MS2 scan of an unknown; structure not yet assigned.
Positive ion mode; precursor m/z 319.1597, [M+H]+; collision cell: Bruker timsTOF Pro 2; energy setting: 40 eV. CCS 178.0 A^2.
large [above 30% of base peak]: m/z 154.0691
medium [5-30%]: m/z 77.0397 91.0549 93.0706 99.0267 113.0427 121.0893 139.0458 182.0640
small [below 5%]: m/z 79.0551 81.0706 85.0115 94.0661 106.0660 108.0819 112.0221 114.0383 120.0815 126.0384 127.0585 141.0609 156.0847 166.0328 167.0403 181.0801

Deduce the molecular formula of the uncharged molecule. C16H22N4OS. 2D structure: C#CCCC1(CCNC(=O)Cc2nc(C(C)C)c(C)s2)N=N1.
